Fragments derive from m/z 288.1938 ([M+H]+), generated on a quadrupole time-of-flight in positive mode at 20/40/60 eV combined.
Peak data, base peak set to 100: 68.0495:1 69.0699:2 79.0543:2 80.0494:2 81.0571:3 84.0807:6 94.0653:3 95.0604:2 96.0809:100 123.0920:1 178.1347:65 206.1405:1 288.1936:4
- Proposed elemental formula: C14H21N7
- Proposed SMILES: Cc1cnn(CC2CCCN2Cc2nnnn2C2CC2)c1
